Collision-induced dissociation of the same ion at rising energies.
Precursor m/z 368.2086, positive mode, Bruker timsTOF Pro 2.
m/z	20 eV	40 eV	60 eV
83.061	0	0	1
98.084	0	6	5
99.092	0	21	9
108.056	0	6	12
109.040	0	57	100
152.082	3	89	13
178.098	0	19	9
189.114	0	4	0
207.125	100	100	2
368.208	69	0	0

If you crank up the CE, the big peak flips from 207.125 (C10H15N4O+) to 109.040 (C5H5N2O+).
Question: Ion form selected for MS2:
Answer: [M+H]+
Question: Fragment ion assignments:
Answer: 207.125 C10H15N4O+; 178.098 C9H12N3O+; 152.082 C7H10N3O+; 109.040 C5H5N2O+; 108.056 C5H6N3+; 99.092 C5H11N2+
Question: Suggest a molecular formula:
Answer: C20H25N5O2
Question: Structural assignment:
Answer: C1CCc2ccccc2N1C(=O)CN1CCN(C(=O)c2cc(C)n[nH]2)CC1
Question: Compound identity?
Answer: 2-[4-(3-methyl-1H-pyrazole-5-carbonyl)piperazin-1-yl]-1-(1,2,3,4-tetrahydroquinolin-1-yl)ethan-1-one
